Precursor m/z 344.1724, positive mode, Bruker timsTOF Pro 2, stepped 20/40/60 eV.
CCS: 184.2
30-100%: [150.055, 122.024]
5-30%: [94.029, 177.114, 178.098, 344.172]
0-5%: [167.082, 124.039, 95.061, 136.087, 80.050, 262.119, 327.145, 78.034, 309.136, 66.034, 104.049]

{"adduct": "[M+H]+", "formula": "C17H21N5O3", "rdbe": "10", "groups": "amide; lactam; pyridine; pyrazole", "smiles": "CCOc1ncccc1C(=O)NC1CCC(=O)NC1c1ccnn1C"}
